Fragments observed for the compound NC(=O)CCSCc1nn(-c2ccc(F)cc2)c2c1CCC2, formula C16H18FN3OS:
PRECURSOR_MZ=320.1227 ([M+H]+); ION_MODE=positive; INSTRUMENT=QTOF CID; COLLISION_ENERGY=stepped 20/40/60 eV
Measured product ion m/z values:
Tall [>30%]: m/z 215.0986
Medium [5-30%]: m/z 95.0299 135.0487 174.0712 320.1233
Short [<5%]: m/z 122.0411 148.0568 173.0565 175.0791 187.0699 188.0863 200.0746
Collision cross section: 173.1
